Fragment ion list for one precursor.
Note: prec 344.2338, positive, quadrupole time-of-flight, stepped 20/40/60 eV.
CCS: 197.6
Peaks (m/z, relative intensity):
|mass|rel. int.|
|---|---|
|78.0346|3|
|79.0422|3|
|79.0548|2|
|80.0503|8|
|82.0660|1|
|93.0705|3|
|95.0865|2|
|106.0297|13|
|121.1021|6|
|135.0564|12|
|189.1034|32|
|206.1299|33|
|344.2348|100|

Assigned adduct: [M+H]+. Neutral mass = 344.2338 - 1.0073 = 343.2265 Da.
10 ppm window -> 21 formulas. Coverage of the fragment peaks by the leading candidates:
C20H29N3O2 +1.6 ppm, 100%
C10H27F2N9O2 +2.8 ppm, 57%
C15H30ClN7 +4.1 ppm, 72%
C13H26FN9O +6.1 ppm, 73%
Scoring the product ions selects C20H29N3O2 (mass error +1.6 ppm, RDBE 8).
Major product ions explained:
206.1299 C11H16N3O+, loss of C9H14O
189.1034 C11H13N2O+, loss of C9H17NO
135.0564 C7H7N2O+, loss of C13H23NO
121.1021 C9H13+, loss of C11H17N3O2
106.0297 C6H4NO+, loss of C14H26N2O
93.0705 C7H9+, loss of C13H21N3O2
80.0503 C5H6N+, loss of C15H24N2O2
Fragment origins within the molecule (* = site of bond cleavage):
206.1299 *NC1CCN(C(=O)c2ccncc2)CC1
189.1034 *C1CCN(C(=O)c2ccncc2)CC1
106.0297 *C(=O)c1ccncc1
80.0503 *c1ccncc1
This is 3-cyclohexyl-N-[1-(pyridine-4-carbonyl)piperidin-4-yl]propanamide (C20H29N3O2): O=C(CCC1CCCCC1)NC1CCN(C(=O)c2ccncc2)CC1
